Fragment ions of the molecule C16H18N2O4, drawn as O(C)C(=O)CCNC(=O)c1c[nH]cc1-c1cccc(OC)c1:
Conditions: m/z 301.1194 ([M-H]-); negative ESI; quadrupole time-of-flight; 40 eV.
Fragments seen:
abundant [> 30 %]: m/z 157.0532,172.0768,199.0513
less abundant [5–30 %]: m/z 129.0586,200.0587,215.0832
low abundance [≤ 5 %]: m/z 182.0495,183.0555,197.0718
CCS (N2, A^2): 174.9
